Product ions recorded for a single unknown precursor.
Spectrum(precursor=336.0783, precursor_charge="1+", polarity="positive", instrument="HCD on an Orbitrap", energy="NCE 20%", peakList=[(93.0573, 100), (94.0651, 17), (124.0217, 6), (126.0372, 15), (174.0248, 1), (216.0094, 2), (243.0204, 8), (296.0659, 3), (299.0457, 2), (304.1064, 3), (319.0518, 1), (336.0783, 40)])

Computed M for [M+H]+: 336.0783 - 1.0073 = 335.0710
47 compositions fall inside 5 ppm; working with C16H12F3N3S (+1.9 ppm; RDBE 11).
Here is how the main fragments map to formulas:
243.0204 C10H6F3N2S+, loss of C6H7N
126.0372 C6H8NS+, loss of C10H5F3N2
124.0217 C6H6NS+, loss of C10H7F3N2
94.0651 C6H8N+, loss of C10H5F3N2S
93.0573 C6H7N+, loss of C10H6F3N2S
Record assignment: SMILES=N#CC(=C(N)Sc1ccc(N)cc1)c1ccccc1C(F)(F)F; formula=C16H12F3N3S
